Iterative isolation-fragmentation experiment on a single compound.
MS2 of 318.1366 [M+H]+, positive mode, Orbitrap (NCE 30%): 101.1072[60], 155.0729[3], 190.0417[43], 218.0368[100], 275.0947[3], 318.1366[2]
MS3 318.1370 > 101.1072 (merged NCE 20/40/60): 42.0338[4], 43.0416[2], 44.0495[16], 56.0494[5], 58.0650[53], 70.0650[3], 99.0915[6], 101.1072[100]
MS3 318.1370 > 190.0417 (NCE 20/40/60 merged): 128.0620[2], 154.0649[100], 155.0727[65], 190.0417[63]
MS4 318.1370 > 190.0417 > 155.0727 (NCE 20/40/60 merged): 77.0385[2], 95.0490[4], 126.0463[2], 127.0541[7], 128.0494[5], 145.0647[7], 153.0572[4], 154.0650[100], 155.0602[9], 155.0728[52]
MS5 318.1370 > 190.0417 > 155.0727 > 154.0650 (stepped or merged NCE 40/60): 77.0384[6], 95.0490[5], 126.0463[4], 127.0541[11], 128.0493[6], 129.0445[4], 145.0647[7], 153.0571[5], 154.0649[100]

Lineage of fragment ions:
C17H21ClN3O+ -(C12H8ClNO)-> C5H13N2+
C17H21ClN3O+ -(C6H12N2O)-> C11H9ClN+ -(Cl)-> C11H9N+ -(H)-> C11H8N+
FORMULA: C17H20ClN3O
NAME: 2-[1-(3-CHLOROPHENYL)-1H-PYRROL-2-YL]-1-(4-METHYLPIPERAZIN-1-YL)ETHAN-1-ONE
SMILES: CN1CCN(C(=O)Cc2cccn2-c2cccc(Cl)c2)CC1
